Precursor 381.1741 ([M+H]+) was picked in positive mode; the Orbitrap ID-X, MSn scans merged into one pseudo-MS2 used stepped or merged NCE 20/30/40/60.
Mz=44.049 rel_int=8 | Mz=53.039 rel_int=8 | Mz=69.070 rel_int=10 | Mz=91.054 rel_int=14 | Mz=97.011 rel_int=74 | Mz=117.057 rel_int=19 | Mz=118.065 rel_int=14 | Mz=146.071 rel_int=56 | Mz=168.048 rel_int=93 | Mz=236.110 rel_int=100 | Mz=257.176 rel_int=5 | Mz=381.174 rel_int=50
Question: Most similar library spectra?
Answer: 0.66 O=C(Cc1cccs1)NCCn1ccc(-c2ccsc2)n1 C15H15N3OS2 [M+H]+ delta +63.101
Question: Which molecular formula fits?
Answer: C21H24N4OS
Question: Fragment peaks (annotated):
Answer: 236.110 C13H18NOS+, 168.048 C8H10NOS+, 146.071 C8H8N3+, 118.065 C8H8N+, 97.011 C5H5S+, 91.054 C7H7+, 69.070 C5H9+, 53.039 C4H5+
Question: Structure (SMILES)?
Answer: O=C(Cc1cccs1)N(CCn1ccc(-c2ccncc2)n1)C1CCCC1
